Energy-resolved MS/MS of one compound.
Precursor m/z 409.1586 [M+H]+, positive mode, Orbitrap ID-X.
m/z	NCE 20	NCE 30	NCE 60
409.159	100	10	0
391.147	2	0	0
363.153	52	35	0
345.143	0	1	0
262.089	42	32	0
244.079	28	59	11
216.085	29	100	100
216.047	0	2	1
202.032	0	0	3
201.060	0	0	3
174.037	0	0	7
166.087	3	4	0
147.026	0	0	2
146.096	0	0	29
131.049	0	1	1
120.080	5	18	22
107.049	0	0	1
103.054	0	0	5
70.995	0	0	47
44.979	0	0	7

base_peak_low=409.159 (C23H25N2O3S+); base_peak_high=216.085 (C13H14NS+)
Product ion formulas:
363.153 C22H23N2OS+, 244.079 C14H14NOS+, 216.085 C13H14NS+, 146.096 C10H12N+, 120.080 C8H10N+
Give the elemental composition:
C23H24N2O3S
Putative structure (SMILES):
CC(C)c1ccc(-c2nc(CC(=O)NC(Cc3ccccc3)C(=O)O)cs2)cc1
